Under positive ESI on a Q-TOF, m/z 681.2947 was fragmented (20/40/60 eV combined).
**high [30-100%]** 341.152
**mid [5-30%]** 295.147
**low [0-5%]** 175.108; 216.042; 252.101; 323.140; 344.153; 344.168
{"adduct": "[2M+H]+", "neutral_mass": "340.1435", "formula": "C16H21FN2O5", "groups": "carboxylic acid, amide, alcohol, methoxy, tertiary amine, benzene ring, pyrrolidine", "smiles": "COc1ccc(CC(=O)N2CC(O)C(N(C)CC(=O)O)C2)cc1F"}
